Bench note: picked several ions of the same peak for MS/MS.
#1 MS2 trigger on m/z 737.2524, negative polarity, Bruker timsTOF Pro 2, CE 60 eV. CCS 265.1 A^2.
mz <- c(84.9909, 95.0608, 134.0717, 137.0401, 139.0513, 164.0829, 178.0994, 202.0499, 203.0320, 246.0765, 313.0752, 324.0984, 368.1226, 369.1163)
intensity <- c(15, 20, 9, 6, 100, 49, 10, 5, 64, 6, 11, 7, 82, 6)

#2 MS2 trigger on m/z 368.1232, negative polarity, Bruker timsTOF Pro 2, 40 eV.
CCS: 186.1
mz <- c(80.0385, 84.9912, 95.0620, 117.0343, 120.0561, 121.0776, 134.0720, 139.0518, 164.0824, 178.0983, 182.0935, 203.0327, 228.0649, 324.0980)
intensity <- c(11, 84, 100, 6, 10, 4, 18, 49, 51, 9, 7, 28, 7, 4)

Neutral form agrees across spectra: 369.1298 from 737.2524 as [2M-H]-, 369.1305 from 368.1232 as [M-H]-.
formula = C17H18F3N3O3
fragments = from the [2M-H]- precursor, 368.1226 C17H17F3N3O3-; 164.0829 C8H10N3O-; 134.0717 C7H8N3-; 95.0608 C5H7N2-; 84.9909 CF3O-
smiles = CCc1nc[nH]c1C(=O)N1CCOC(c2cccc(OC(F)(F)F)c2)C1
